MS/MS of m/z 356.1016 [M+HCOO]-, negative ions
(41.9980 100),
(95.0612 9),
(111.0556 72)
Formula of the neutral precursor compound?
C14H18ClN3O3
What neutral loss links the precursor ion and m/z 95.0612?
C10H12ClNO5
What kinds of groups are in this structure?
urea, carbamate, benzene ring, piperazine, aryl chloride
Molecular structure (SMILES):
CCOC(=O)N1CCN(C(=O)Nc2cccc(Cl)c2)CC1
Instrument:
Orbitrap ID-X
Energy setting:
60% (normalized)
